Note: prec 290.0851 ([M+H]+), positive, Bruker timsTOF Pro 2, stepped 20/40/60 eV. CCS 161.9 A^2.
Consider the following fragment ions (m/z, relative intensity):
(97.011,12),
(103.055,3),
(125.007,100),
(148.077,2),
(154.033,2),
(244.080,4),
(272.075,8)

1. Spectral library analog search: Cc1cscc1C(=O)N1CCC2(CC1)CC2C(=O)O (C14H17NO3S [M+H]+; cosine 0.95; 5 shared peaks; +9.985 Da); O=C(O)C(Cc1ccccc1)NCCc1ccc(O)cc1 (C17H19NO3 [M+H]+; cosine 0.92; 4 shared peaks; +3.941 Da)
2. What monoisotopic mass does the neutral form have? 289.0773
3. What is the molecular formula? C15H15NO3S
4. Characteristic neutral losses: H2O (water) to 272.075
5. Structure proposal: Cc1cscc1C(=O)NCC(C(=O)O)c1ccccc1
